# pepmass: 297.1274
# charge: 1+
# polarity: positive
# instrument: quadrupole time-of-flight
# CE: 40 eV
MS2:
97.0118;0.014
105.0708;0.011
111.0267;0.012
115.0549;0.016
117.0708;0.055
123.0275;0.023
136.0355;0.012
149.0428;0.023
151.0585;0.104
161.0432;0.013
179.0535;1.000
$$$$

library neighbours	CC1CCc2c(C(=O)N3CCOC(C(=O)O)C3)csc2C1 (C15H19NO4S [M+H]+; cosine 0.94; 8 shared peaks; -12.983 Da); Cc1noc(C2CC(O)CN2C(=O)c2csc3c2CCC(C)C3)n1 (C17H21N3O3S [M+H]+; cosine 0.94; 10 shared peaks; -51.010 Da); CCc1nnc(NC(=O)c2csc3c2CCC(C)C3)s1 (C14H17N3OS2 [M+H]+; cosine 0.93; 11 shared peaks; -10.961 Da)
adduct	[M+H]+
neutral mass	296.1195
candidate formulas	C11H21FN2O4S (-1.6 ppm), C14H20N2O3S (+2.2 ppm), C12H22FO5P (+4.2 ppm), C11H18F2N2O5 (+5.9 ppm); 32 CHNOPSFCl formulas within 10 ppm
formula	C14H20N2O3S
smiles	C1CC(C)Cc2scc(C(=O)NCC(O)C(=O)NC)c21
